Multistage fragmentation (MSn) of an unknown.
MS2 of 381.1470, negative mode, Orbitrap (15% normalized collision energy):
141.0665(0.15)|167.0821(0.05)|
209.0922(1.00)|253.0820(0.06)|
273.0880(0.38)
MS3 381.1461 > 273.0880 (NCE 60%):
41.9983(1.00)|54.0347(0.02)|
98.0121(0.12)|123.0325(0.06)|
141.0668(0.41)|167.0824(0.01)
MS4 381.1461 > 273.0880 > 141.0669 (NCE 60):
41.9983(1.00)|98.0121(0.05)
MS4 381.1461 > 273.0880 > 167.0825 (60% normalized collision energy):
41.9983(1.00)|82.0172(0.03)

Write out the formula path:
C18H22FN2O6- -(C4H9FO2)-> C14H13N2O4- -(C8H4O2)-> C6H9N2O2-
C18H22FN2O6- -(C4H9FO2)-> C14H13N2O4- -(C6H2O2)-> C8H11N2O2-
Q: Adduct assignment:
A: [M-H]-
Q: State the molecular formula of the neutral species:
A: C18H23FN2O6
Q: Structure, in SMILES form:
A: CC(C)C(NC(=O)OCc1ccccc1)C(=O)NC(CC(=O)O)C(=O)CF
